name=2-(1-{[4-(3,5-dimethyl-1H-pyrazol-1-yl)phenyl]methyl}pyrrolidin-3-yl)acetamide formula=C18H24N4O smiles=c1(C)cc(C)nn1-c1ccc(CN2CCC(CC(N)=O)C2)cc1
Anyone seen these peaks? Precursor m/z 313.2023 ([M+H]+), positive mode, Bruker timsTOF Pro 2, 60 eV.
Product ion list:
89.0394 / 273, 91.0549 / 494, 115.0550 / 728, 117.0706 / 1000, 129.0580 / 243, 141.0706 / 253, 143.0738 / 819, 144.0808 / 472, 169.0773 / 278, 185.1082 / 810
CCS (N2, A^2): 183.9
